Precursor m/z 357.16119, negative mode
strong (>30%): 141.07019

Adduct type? [M-H]-. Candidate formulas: C23H22N2O2 (+0.9 ppm), C17H28Cl2N4 (-1.8 ppm), C15H26N4O4S (+2.8 ppm), C11H26N4O9 (-4.2 ppm), C18H22F4N2O (+4.6 ppm); 34 CHNOPSFCl formulas within 5 ppm. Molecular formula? C23H22N2O2. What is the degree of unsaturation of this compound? 14. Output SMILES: O=C(Cc1cccc2ccccc12)Nc1cccc(N2CCCCC2=O)c1. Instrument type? Orbitrap ID-X. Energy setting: NCE 30.
